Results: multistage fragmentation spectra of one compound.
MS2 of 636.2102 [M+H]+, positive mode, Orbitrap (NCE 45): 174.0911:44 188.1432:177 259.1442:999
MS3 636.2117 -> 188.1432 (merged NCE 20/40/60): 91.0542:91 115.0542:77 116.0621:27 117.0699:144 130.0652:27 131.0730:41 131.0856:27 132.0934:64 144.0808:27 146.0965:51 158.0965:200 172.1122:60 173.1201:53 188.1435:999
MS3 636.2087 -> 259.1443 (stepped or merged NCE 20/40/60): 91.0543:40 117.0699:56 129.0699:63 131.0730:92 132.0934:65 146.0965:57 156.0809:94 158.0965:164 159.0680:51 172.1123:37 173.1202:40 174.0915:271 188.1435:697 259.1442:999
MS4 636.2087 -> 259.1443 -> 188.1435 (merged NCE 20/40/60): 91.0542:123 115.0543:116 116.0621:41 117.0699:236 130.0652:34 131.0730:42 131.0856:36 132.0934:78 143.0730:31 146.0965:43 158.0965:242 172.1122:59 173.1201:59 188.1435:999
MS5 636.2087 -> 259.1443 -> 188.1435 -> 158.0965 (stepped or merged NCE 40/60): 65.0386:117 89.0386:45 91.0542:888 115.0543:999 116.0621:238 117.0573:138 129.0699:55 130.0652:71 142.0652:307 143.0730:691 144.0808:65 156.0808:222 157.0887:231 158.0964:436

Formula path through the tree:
C29H33F3N5O6S+ -(C16H15F3N4O6S)-> C13H18N+
C29H33F3N5O6S+ -(C14H14F3N3O4S)-> C15H19N2O2+ -(C2HNO2)-> C13H18N+ -(C2H6)-> C11H12N+
formula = C29H32F3N5O6S
smiles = Cc1cc(N2C(=O)NC(=O)C2(C)C)cc(C)c1CCS(=O)(=O)N1CCC2(CC1)N=C(c1ccc(OC(F)(F)F)cc1)NC2=O
